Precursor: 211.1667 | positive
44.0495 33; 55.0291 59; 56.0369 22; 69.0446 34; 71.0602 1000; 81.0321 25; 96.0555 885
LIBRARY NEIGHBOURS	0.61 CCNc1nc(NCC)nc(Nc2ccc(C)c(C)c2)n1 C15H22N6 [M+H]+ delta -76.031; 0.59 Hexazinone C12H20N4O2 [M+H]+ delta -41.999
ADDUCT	[M+H]+
NEUTRAL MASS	210.1593
CANDIDATE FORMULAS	C11H21F3 (-0.5 ppm), C9H18N6 (+0.6 ppm), C6H19FN6O (-4.8 ppm)
FORMULA	C9H18N6
FRAGMENTS	44.0495 C2H6N+
CLASS	Organic nitrogen compounds > Organonitrogen compounds > Amines
NAME	altretamine
SMILES	CN(C)c1nc(N(C)C)nc(N(C)C)n1
INSTRUMENT	Orbitrap ID-X
COLLISION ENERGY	75% (normalized)
